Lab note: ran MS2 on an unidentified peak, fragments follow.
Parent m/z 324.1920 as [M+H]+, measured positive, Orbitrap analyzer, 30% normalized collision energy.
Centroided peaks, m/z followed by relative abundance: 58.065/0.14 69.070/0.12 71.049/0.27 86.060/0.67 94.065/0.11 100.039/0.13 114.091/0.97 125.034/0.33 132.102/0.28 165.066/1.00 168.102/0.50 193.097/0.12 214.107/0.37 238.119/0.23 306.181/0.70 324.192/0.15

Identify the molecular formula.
C16H25N3O4
Structure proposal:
O=C(CCc1nc(C2CCCC2)no1)N1CCOCC1CCO
